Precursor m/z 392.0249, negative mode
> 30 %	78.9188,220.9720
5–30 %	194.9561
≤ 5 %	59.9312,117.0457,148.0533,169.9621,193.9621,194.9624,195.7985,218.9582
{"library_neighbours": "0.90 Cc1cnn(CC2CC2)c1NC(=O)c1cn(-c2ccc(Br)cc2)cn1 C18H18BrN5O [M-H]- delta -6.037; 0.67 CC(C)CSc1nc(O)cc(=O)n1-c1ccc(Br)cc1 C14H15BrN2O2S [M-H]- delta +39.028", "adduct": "[M-H]-", "formula": "C16H16BrN3O4", "smiles": "O=C(O)CC1CN(C(=O)c2cn(-c3ccc(Br)cc3)cn2)CCO1", "name": "2-{4-[1-(4-bromophenyl)-1H-imidazole-4-carbonyl]morpholin-2-yl}acetic acid", "instrument": "Bruker timsTOF Pro 2", "collision_energy": "60 eV", "ccs": "183.3"}
